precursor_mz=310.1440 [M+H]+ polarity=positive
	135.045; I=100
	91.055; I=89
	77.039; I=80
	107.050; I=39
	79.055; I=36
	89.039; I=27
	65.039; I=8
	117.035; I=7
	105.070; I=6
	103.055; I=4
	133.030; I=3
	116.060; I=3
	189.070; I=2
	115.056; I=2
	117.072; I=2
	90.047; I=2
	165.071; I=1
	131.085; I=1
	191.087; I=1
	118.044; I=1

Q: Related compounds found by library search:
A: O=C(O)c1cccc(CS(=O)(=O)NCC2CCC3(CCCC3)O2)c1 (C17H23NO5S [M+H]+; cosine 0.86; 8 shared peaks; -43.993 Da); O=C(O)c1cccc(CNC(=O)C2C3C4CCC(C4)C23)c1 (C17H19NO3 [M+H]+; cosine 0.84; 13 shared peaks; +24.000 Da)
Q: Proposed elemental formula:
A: C19H19NO3
Q: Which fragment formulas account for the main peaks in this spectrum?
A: 135.045 C8H7O2+, 91.055 C7H7+, 77.039 C6H5+
Q: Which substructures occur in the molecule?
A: carboxylic acid; amide; benzene ring
Q: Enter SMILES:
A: O=C(CC1(c2ccccc2)CC1)NCc1cccc(C(=O)O)c1
Q: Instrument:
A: Bruker timsTOF Pro 2
Q: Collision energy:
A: 60 eV
Q: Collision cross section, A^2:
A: 175.0
